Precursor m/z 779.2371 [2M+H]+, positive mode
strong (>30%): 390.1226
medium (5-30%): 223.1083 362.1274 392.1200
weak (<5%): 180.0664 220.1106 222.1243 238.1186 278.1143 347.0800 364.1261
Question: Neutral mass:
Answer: 389.1142
Question: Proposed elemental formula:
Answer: C19H20ClN3O4
Question: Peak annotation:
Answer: 362.1274 C18H21ClN3O3+, 223.1083 C11H15N2O3+, 222.1243 C11H16N3O2+, 180.0664 C9H10NO3+
Question: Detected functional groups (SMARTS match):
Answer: amide, lactam, benzene ring, piperazine, aryl chloride
Question: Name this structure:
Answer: 3-(2-chlorophenyl)-4-[2-(oxan-4-yl)-1,3-oxazole-4-carbonyl]piperazin-2-one
Question: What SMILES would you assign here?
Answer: c1(C(=O)N2CCNC(=O)C2c2ccccc2Cl)coc(C2CCOCC2)n1
Question: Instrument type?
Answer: Bruker timsTOF Pro 2
Question: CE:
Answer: stepped 20/40/60 eV
Question: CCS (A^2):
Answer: 252.7
